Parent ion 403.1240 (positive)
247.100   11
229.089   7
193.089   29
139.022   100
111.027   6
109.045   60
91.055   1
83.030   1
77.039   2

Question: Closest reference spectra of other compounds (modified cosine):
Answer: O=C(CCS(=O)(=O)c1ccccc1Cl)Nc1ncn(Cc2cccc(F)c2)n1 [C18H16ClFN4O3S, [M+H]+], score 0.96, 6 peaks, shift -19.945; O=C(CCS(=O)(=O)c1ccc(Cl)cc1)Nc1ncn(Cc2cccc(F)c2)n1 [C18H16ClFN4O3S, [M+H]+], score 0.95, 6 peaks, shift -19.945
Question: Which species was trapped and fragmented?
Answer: [M+H]+
Question: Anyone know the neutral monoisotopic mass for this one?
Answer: 402.1162
Question: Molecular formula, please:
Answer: C19H19FN4O3S
Question: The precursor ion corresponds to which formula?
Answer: C19H20FN4O3S+
Question: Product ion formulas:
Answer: 139.022 C7H7OS+; 111.027 C6H7S+; 109.045 C7H6F+
Question: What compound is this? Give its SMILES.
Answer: c1cc(F)cc(Cn2cnc(NC(=O)CCS(=O)(=O)c3ccc(C)cc3)n2)c1
Question: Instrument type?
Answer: Bruker timsTOF Pro 2
Question: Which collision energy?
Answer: 40 eV
Question: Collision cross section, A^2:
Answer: 200.1
